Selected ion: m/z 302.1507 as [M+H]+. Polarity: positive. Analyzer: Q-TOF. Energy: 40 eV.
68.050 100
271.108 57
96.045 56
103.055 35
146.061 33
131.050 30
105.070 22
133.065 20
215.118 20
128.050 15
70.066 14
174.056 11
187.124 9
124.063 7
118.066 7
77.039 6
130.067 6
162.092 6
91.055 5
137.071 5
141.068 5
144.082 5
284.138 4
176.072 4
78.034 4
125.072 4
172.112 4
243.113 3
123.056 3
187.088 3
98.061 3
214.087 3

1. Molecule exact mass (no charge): 301.1426
2. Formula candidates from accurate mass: C11H22F3N3OS (-0.5 ppm), C16H19N3O3 (+2.6 ppm), C16H19F4N (-6.4 ppm), C11H25FNO5P (-6.7 ppm); 30 CHNOPSFCl formulas within 10 ppm
3. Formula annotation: C16H19N3O3
4. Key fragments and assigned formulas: 271.108 C15H15N2O3+; 96.045 C5H6NO+; 68.050 C4H6N+
5. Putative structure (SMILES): CNC(=O)c1cccc(CCN2C(=O)C3CCCN3C2=O)c1
